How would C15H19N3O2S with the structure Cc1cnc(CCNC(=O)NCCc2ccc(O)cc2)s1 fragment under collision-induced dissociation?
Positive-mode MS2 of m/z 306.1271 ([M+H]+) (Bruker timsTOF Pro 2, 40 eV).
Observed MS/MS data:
mz,intensity,formula
126.038,100,C6H8NS+
169.044,66,C7H9N2OS+
114.038,44,C5H8NS+
121.065,22,C8H9O+
73.011,12,
143.064,10,C6H11N2S+
113.030,5,C5H7NS+
171.040,4,
96.081,2,
93.069,2,C7H9+
103.055,2,C8H7+
